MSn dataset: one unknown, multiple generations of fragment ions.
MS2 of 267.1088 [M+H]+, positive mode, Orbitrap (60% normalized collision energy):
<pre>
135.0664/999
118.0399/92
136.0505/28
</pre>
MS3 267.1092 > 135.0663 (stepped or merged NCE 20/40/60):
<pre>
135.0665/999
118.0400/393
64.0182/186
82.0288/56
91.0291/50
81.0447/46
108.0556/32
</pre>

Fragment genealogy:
C11H15N4O4+ -(C5H8O4)-> C6H7N4+
Assigned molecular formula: C11H14N4O4. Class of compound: Nucleosides, nucleotides, and analogues / Pyrrolopyrimidine nucleosides and nucleotides. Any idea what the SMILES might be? Nc1ncnc2c1ccn2C1OC(CO)C(O)C1O. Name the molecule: tubercidin.
